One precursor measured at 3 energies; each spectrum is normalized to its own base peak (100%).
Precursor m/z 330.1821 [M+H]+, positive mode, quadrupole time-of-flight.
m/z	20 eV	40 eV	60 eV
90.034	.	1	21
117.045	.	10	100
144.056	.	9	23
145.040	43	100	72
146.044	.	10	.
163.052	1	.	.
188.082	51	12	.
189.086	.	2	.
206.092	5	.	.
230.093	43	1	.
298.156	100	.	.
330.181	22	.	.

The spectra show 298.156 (C17H20N3O2+) as the strongest signal at low energy, with 117.045 (C7H5N2+) taking its place at high energy.
1. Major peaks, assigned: 298.156 C17H20N3O2+; 230.093 C12H12N3O2+; 188.082 C10H10N3O+; 145.040 C8H5N2O+; 144.056 C8H6N3+; 117.045 C7H5N2+; 90.034 C6H4N+
2. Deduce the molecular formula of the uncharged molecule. C18H23N3O3
3. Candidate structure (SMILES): COC1CCCC1C1COCCN1C(=O)c1cccc2[nH]cnc12
